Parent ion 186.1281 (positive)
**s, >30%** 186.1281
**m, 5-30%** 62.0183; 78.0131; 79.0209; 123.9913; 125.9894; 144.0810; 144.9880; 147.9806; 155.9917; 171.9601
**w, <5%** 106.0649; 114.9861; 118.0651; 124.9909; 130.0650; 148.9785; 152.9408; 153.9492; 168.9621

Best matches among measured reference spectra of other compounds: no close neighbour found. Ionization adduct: [M+H-2H2O]+. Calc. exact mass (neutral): 221.1416. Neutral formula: C13H19NO2. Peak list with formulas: 118.0651 C8H8N+, 106.0649 C7H8N+. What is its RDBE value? 5. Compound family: Fatty Acyls / Fatty acids and conjugates. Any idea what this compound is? 7-(2-aminophenyl)heptanoic acid. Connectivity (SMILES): c1(N)ccccc1CCCCCCC(=O)O. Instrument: Orbitrap ID-X. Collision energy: 20% (normalized).
